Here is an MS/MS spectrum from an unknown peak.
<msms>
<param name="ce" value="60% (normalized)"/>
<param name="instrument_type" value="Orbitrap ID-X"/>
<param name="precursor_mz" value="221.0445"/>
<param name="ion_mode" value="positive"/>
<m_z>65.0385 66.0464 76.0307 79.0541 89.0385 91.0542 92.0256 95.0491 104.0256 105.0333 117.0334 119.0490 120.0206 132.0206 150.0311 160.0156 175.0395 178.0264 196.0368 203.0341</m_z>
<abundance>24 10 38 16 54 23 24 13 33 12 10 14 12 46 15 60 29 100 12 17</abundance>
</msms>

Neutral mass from [M+H-H2O]+: 221.0445 + 17.0033 = 238.0478 Da.
Candidate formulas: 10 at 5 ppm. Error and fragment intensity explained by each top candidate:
C11H10O6 +0.2 ppm, 100%
C9H12F2O3S +1.1 ppm, 85%
C12H14OS2 -3.4 ppm, 29%
C6H11ClN4O4 +3.8 ppm, 51%
C8H11FO7 -4.6 ppm, 26%
The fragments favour C11H10O6 (+0.2 ppm; RDBE 7).
So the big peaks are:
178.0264 C9H6O4+, loss of C2H3O
175.0395 C10H7O3+, loss of formic acid (or H2O + CO) (CH2O2)
160.0156 C9H4O3+, loss of C2H5O2
132.0206 C8H4O2+, loss of C3H5O3
104.0256 C7H4O+, loss of C4H5O4
92.0256 C6H4O+, loss of C5H5O4
91.0542 C7H7+, loss of C4H2O5; benzyl/tropylium
89.0385 C7H5+, loss of C4H4O5
76.0307 C6H4+, loss of C5H5O5
Annotation: C(=O)(O)c1c(OC)cc2c(c1O)C(=O)OCC2, C11H10O6
